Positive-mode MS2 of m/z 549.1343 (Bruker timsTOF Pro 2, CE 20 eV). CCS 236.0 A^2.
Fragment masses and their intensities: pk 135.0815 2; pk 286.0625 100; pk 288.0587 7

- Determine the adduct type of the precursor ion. [2M+Na]+
- Exact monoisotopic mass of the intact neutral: 263.0728
- Determine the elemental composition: C12H13N3O2S
- Can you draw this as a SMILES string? Cc1ccc(-n2cnnc2SCC(=O)O)cc1C
